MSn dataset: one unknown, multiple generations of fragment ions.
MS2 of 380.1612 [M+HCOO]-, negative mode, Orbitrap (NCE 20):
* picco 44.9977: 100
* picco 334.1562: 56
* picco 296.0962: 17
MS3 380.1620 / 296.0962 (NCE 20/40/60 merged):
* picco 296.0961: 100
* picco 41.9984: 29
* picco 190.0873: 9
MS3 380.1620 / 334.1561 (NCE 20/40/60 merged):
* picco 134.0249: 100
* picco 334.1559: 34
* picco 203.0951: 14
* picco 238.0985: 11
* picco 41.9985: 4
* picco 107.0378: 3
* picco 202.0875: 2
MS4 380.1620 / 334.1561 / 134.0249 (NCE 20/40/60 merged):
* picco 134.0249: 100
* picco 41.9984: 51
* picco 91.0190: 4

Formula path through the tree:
C21H22N3O4-, minus CH2O2 gives C20H20N3O2-, minus C13H16N2 gives C7H4NO2-
{"formula": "C20H21N3O2", "smiles": "c1ccn2cc(COc3cccc(NC(=O)C4CCCC4)c3)nc2c1"}
